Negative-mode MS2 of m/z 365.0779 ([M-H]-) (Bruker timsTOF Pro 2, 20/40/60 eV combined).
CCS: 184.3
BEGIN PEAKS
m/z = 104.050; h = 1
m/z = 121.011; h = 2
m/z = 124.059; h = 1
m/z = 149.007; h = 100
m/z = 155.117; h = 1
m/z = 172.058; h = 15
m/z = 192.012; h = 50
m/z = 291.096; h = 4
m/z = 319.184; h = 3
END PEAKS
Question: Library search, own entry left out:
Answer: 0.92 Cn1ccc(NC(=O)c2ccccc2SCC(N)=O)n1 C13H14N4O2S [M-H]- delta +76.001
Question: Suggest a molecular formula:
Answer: C17H16F2N2O3S
Question: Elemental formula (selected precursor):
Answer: C17H15F2N2O3S-
Question: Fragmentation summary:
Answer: 192.012 C9H6NO2S-, 172.058 C8H8F2NO-, 149.007 C8H5OS-
Question: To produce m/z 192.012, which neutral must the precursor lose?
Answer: C8H9F2NO
Question: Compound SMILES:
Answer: Cc1ccc(NC(=O)c2ccccc2SCC(N)=O)cc1OC(F)F
